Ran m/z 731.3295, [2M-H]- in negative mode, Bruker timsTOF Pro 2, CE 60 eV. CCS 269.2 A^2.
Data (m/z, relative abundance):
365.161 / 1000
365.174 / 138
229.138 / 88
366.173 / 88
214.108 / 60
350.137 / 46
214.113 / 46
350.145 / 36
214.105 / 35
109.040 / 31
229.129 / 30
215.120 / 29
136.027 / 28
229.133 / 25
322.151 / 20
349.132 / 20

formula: C20H22N4O3
groups: amide; methoxy; benzene ring; indole; piperidine
smiles: COc1ccc2[nH]cc(C3CCN(C(=O)c4cc(C(N)=O)c[nH]4)CC3)c2c1
name: 5-[4-(5-methoxy-1H-indol-3-yl)piperidine-1-carbonyl]-1H-pyrrole-3-carboxamide
